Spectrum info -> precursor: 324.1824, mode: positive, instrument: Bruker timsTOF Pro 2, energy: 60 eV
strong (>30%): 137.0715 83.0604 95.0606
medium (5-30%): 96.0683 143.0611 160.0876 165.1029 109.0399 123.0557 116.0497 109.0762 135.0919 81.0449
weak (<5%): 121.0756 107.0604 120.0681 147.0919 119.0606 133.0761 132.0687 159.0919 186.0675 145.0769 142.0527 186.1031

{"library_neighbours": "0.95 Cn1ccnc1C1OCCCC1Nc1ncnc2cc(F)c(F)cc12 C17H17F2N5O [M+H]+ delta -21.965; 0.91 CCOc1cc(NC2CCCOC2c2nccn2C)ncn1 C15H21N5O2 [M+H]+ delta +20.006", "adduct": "[M+H]+", "neutral_mass": "323.1746", "candidate_formulas": "C18H21N5O (+1.6 ppm), C15H22FN5O2 (-1.9 ppm), C10H22F5N5O (+2.1 ppm), C18H29NS2 (+3.0 ppm), C11H26N5O4P (+8.9 ppm); 23 CHNOPSFCl formulas within 10 ppm", "formula": "C18H21N5O", "fragments": "143.0611 C9H7N2+, 137.0715 C7H9N2O+, 96.0683 C5H8N2+, 95.0606 C5H7N2+, 83.0604 C4H7N2+", "groups": "benzene ring; imidazole; pyrimidine", "smiles": "Cc1cccc2c(NC3CCCOC3c3nccn3C)ncnc12"}
